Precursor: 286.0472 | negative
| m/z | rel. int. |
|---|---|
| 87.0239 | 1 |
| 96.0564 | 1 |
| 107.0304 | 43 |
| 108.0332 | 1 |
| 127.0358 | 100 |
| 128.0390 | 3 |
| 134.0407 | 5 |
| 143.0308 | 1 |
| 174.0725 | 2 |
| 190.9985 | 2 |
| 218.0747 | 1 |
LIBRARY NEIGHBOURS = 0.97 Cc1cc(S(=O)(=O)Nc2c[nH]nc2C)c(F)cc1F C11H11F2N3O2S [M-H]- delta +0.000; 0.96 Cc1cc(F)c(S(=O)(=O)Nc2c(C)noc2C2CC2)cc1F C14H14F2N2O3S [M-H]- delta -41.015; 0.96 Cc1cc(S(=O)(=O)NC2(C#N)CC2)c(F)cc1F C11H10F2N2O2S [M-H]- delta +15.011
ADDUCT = [M-H]-
CANDIDATE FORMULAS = C11H11F2N3O2S (+1.6 ppm), C10H13ClF3NO3 (+3.0 ppm), C6H12ClF2N7S (+4.6 ppm), C11H6FN7O2 (-7.7 ppm); 40 CHNOPSFCl formulas within 10 ppm
FORMULA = C11H11F2N3O2S
GROUPS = sulfonamide, benzene ring, pyrazole, aryl fluoride
SMILES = Cc1cc(F)c(S(=O)(=O)Nc2c[nH]nc2C)cc1F
INSTRUMENT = Bruker timsTOF Pro 2
COLLISION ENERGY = 40 eV
CCS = 159.2
